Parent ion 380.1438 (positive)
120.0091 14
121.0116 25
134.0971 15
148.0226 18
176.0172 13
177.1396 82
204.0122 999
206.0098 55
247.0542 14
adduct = [M+H]+
formula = C21H21N3O2S
precursor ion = C21H22N3O2S+
fragments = 204.0122 C10H6NO2S+; 177.1396 C11H17N2+
groups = amide; aniline nitrogen; benzene ring; pyridine; piperazine; thiophene
smiles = Cc1cccc(N2CCN(C(=O)c3ccc(-c4cccs4)[nH]c3=O)CC2)c1
instrument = Bruker timsTOF Pro 2
collision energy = 40 eV
ccs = 193.1
